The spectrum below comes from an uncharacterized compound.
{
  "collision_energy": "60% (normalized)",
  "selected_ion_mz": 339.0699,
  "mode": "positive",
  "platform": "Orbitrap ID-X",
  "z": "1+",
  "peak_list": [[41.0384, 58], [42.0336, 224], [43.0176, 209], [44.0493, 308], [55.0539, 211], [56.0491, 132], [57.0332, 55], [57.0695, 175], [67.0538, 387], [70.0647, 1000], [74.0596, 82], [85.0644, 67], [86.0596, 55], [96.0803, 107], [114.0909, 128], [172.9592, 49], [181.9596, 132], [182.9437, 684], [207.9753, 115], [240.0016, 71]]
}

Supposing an [M+H]+ ion, M works out to 339.0699 - 1.0073 = 338.0626 Da.
The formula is C15H19BrN2O2 (-1.1 ppm, RDBE 7).
Top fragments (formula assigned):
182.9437 C7H4BrO+, loss of C8H16N2O
181.9596 C7H5BrN+, loss of C8H15NO2
70.0647 C4H8N+, loss of C11H12BrNO2
67.0538 C5H7+, loss of C10H13BrN2O2
57.0695 C4H9+, loss of C11H11BrN2O2; butyl cation
55.0539 C4H7+, loss of C11H13BrN2O2
44.0493 C2H6N+, loss of C13H14BrNO2
43.0176 C2H3O+, loss of C13H17BrN2O
42.0336 C2H4N+, loss of C13H16BrNO2
Output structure O=C(NC1CN(C2CCOCC2)C1)c1cccc(Br)c1, formula C15H19BrN2O2.
